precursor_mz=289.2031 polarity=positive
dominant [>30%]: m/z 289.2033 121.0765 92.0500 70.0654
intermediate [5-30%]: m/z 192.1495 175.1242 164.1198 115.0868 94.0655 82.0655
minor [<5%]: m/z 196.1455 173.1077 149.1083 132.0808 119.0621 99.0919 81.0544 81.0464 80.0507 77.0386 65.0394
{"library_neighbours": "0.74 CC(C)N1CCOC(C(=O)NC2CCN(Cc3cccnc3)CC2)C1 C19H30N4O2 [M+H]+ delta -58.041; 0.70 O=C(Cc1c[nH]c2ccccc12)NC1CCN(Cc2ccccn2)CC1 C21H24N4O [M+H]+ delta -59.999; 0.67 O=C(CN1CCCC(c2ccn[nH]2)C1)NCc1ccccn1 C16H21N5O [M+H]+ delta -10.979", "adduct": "[M+H]+", "candidate_formulas": "C13H25FN4O2 (-1.1 ppm), C16H24N4O (+2.8 ppm), C11H24F4N4 (+7.3 ppm), C9H21FN10 (+8.2 ppm); 9 CHNOPSFCl formulas within 10 ppm", "formula": "C16H24N4O", "smiles": "O=C(NC1CCN(Cc2cccnc2)CC1)C1CCCN1", "instrument": "Bruker timsTOF Pro 2", "collision_energy": "20/40/60 eV combined", "ccs": "169.0"}
